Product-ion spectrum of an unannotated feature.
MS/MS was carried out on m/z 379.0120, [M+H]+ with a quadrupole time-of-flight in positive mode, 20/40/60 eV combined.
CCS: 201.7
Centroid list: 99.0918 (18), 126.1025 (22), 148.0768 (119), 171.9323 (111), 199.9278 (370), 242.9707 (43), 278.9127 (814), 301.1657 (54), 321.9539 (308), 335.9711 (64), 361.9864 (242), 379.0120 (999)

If [M+H]+ is correct, the neutral compound is 379.0120 - 1.0073 = 378.0047 Da.
The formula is C13H16BrFN2O3S (-0.5 ppm, RDBE 6).
Fragment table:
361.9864 C13H14BrFNO3S+, loss of ammonia (H3N)
335.9711 C11H12BrFNO3S+, loss of C2H5N
321.9539 C10H10BrFNO3S+, loss of C3H7N
278.9127 C8H5BrFO3S+, loss of C5H12N2
199.9278 C7H2BrFO+, loss of C6H15N2O2S
171.9323 C6H2BrF+, loss of C7H15N2O3S
Explained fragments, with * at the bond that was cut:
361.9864 *CCN(CC(*)C)C(=O)c1cc(Br)cc(S(C)(=O)=O)c1F
278.9127 *C(=O)c1cc(Br)cc(S(C)(=O)=O)c1F
199.9278 *C(=O)c1cc(Br)cc(*)c1F
171.9323 *c1cc(Br)cc(*)c1F
Assigned: 1-(5-bromo-2-fluoro-3-methanesulfonylbenzoyl)-3-methylpiperazine / C13H16BrFN2O3S / CC1CN(C(=O)c2cc(Br)cc(S(C)(=O)=O)c2F)CCN1
